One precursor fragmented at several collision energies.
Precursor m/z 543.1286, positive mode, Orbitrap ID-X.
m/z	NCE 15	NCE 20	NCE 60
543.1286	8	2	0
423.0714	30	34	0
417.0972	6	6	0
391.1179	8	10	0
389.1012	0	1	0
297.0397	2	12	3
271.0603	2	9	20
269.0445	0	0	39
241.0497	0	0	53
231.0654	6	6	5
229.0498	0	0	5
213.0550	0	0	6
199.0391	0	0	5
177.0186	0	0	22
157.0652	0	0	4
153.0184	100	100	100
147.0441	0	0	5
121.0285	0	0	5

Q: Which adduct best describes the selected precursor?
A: [M+H]+
Q: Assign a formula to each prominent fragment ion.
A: 423.0714 C22H15O9+; 297.0397 C16H9O6+; 271.0603 C15H11O5+; 269.0445 C15H9O5+; 241.0497 C14H9O4+; 177.0186 C9H5O4+; 153.0184 C7H5O4+
Q: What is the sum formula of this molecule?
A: C30H22O10
Q: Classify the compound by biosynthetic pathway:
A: Shikimates and Phenylpropanoids > Flavonoids
Q: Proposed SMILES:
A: O=C1CC(c2ccc(O)cc2)Oc2c1c(O)cc(O)c2C1C(=O)c2c(O)cc(O)cc2OC1c1ccc(O)cc1
Q: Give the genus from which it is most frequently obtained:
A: Garcinia
